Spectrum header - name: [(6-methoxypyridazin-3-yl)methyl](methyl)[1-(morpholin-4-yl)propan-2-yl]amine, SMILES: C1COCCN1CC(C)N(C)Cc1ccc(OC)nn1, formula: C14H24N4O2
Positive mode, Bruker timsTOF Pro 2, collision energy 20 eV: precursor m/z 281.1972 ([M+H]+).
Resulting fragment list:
Minor, below 5%: 137.071 [C7H9N2O+]
Intermediate, 5-30%: 151.087 [C8H11N2O+]
Dominant, above 30% of base peak: 128.108 [C7H14NO+],194.129 [C10H16N3O+],281.198 [C14H25N4O2+]
CCS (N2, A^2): 161.6
